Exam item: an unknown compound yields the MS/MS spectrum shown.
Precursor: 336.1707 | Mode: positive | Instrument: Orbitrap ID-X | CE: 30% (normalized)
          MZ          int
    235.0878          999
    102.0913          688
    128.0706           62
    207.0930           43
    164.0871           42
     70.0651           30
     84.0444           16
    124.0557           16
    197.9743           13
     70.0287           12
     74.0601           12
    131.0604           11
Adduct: [M+H]+
Fragments: 235.0878 C12H12FN2O2+; 207.0930 C11H12FN2O+; 164.0871 C10H11FN+; 128.0706 C6H10NO2+; 102.0913 C5H12NO+
Formula: C17H22FN3O3
Rdbe: 8
Groups: lactam, urea, benzene ring, aryl fluoride
Smiles: O=C(NC1CCCN(c2ccccc2F)C1=O)N1CCCOCC1
